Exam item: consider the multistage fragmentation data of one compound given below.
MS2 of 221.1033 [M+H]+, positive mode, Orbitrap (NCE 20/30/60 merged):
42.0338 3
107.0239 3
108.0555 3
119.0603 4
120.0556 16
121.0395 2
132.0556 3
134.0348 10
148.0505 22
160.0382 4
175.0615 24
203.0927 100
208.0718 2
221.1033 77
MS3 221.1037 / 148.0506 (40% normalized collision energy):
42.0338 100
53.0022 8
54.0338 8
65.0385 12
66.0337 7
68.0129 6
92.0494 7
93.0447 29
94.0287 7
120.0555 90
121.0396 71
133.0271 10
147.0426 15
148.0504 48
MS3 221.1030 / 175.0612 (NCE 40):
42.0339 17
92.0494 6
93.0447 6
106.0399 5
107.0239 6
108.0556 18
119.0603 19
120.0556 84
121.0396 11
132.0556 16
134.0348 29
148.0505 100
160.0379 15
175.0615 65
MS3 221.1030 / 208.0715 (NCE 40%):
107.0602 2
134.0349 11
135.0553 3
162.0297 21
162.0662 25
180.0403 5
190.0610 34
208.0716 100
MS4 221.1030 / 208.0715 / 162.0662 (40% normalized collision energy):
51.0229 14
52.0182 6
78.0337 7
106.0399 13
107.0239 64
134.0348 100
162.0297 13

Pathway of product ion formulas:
C10H13N4O2+, minus C2H6O gives C8H7N4O+
- What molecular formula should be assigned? C10H12N4O2
- Suggested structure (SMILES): O=C(O)c1cn(CC)nc1-c1cnn(C)c1
- What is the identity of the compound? 1-ethyl-3-(1-methyl-1H-pyrazol-4-yl)-1H-pyrazole-4-carboxylic acid
